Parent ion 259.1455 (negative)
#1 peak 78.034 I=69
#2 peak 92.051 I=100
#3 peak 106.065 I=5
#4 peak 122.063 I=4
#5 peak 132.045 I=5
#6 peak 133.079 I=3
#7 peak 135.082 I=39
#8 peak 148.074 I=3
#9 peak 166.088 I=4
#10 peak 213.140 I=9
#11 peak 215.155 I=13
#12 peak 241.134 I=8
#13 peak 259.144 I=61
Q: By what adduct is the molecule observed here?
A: [M-H]-
Q: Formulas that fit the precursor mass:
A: C15H20N2O2 (+1.1 ppm), C8H20N8S (-1.5 ppm), C12H21FN2O3 (-3.2 ppm), C13H25O3P (-5.2 ppm), C8H17FN8O (+7.1 ppm); 8 CHNOPSFCl formulas within 10 ppm
Q: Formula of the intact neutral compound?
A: C15H20N2O2
Q: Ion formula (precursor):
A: C15H19N2O2-
Q: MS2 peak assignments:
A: 241.134 C15H17N2O-, 215.155 C14H19N2-, 213.140 C14H17N2-, 135.082 C9H11O-, 132.045 C8H6NO-, 106.065 C7H8N-, 92.051 C6H6N-, 78.034 C5H4N-
Q: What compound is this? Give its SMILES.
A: O=C(O)C1CC2CCCCC2N1Cc1cccnc1
Q: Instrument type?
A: Bruker timsTOF Pro 2
Q: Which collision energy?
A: 40 eV
Q: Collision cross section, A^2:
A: 163.5
